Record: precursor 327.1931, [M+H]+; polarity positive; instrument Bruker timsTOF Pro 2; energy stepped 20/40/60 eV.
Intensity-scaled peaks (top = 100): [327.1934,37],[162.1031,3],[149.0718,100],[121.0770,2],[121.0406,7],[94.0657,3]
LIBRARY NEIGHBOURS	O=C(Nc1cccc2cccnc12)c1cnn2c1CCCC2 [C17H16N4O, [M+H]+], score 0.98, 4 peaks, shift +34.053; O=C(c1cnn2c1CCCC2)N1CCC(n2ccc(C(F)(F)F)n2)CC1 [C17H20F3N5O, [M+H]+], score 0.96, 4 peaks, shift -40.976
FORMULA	C17H22N6O
FRAGMENTS	149.0718 C8H9N2O+, 121.0406 C6H5N2O+
RDBE	10
SMILES	O=C(NCc1nnc(C2CC2)n1C1CC1)c1cnn2c1CCCC2
NAME	N-[(4,5-dicyclopropyl-4H-1,2,4-triazol-3-yl)methyl]-4H,5H,6H,7H-pyrazolo[1,5-a]pyridine-3-carboxamide
